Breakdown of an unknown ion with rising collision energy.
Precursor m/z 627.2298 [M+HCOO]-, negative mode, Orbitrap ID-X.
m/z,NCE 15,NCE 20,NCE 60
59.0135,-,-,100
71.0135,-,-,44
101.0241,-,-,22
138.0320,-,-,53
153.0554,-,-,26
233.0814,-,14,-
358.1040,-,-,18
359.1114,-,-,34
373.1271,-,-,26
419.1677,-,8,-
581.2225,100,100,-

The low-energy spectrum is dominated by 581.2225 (C28H37O13-), the high-energy spectrum by 59.0135 (C2H3O2-).
FORMULA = C28H38O13
CLASS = Lignans, neolignans and related compounds > Lignan glycosides
SMILES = C(O)C1OC(OCC2Cc3cc(OC)c(O)c(OC)c3C(c3cc(OC)c(O)c(OC)c3)C2CO)C(O)C(O)C1O
